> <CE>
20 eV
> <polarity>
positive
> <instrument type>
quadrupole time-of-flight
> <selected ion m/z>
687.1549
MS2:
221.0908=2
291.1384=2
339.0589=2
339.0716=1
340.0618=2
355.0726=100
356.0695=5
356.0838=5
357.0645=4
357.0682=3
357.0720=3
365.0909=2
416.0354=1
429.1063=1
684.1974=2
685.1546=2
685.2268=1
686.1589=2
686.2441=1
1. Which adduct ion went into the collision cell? [2M+Na]+
2. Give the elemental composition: C16H16N2O4S
3. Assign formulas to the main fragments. 355.0726 C16H16N2NaO4S+
4. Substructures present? amide, sulfonamide, benzene ring
5. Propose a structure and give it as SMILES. c1cccc2c1OCCC2NC(=O)c1ccc(S(N)(=O)=O)cc1
6. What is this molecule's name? N-(3,4-dihydro-2H-1-benzopyran-4-yl)-4-sulfamoylbenzamide
